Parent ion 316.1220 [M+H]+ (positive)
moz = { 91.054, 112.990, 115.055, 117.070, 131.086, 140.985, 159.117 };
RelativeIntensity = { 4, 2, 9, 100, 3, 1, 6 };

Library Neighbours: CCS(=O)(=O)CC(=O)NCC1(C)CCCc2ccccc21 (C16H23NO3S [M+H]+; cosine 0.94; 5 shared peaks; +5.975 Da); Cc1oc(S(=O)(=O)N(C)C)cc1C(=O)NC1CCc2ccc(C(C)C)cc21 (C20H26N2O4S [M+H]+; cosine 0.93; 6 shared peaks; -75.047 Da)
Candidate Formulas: C13H19FN3O3P (-0.3 ppm), C9H20Cl2FN7 (+1.9 ppm), C17H18ClN3O (+2.8 ppm), C20H14FN3 (-7.8 ppm), C11H23Cl2N3O3 (+9.8 ppm); 41 CHNOPSFCl formulas within 10 ppm
Formula: C17H18ClN3O
Smiles: CC(NC(=O)c1ncncc1Cl)C1CCCc2ccccc21
Instrument: Bruker timsTOF Pro 2
Collision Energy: 40 eV
Ccs: 166.2
